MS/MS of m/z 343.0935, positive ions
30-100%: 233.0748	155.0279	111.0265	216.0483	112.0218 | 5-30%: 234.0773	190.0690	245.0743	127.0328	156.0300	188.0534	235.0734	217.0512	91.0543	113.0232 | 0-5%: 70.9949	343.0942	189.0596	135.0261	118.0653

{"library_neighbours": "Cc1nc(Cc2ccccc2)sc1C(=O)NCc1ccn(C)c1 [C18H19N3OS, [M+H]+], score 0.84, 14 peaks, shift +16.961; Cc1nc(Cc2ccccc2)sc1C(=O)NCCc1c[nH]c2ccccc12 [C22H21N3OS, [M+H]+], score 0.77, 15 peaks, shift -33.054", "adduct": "[M+H]+", "formula": "C18H18N2OS2", "precursor_ion": "C18H19N2OS2+", "fragments": "233.0748 C12H13N2OS+, 216.0483 C12H10NOS+, 155.0279 C6H7N2OS+, 112.0218 C5H6NS+, 111.0265 C6H7S+", "diagnostic_ions": "91.0543 = benzyl/tropylium", "smiles": "Cc1ccsc1CNC(=O)c1sc(Cc2ccccc2)nc1C", "instrument": "Bruker timsTOF Pro 2", "collision_energy": "40 eV", "ccs": "187.4"}
